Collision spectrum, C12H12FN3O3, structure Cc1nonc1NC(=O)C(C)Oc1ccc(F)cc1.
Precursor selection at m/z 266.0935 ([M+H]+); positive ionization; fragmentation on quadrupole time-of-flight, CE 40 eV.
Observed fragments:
69.0086:16 69.0457:12 91.0539:58 95.0297:100 109.0466:38 111.0604:75 119.0513:20 139.0575:41
CCS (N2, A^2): 157.3
